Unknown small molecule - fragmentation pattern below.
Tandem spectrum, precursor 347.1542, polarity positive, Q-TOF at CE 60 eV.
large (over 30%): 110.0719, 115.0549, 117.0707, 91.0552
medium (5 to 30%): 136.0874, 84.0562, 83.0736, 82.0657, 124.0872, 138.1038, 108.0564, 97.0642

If [M+H]+ is correct, the neutral compound is 347.1542 - 1.0073 = 346.1469 Da.
formula_candidates=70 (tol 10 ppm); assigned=C17H22N4O2S; error=+1.7 ppm; rdbe=9
Assigned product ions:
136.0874 C7H10N3+, loss of C10H13NO2S
117.0707 C9H9+, loss of C8H14N4O2S
115.0549 C9H7+, loss of C8H16N4O2S
110.0719 C5H8N3+, loss of C12H15NO2S
91.0552 C7H7+, loss of C10H16N4O2S; benzyl/tropylium
Parts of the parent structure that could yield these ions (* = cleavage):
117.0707 *c1ccc2c(c1)CCC2
115.0549 *c1ccc2c(c1)CCC2
Verdict: n1(C)cnnc1C1CCCN(S(=O)(=O)c2ccc3c(c2)CCC3)C1 (formula C17H22N4O2S).
